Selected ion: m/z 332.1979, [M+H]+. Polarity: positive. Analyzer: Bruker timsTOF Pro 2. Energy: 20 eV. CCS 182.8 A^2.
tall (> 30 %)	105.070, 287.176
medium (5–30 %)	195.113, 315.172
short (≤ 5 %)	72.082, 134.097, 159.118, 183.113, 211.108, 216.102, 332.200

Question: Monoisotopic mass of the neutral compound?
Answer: 331.1896
Question: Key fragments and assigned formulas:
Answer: 315.172 C18H23N2O3+; 287.176 C17H23N2O2+; 105.070 C8H9+
Question: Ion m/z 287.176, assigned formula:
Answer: C17H23N2O2+
Question: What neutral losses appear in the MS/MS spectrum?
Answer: H3N (ammonia) to 315.172; CH3NO (formamide (or NH3 + CO)) to 287.176
Question: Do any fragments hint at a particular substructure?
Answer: 72.082 = valine immonium
Question: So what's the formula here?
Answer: C18H25N3O3
Question: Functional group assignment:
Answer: amide, lactam, benzene ring
Question: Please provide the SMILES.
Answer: C1(=O)CC(C(=O)NC(C(N)=O)C(C)C)CN1Cc1ccc(C)cc1
